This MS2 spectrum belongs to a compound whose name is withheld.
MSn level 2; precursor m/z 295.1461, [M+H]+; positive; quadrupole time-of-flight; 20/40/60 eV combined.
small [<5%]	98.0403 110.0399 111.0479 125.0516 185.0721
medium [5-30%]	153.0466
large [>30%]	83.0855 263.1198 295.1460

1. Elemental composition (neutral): C15H19FN2O3
2. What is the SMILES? Fc1ccc(NC(=O)C2(C)CCCC2)cc1NC(=O)OC
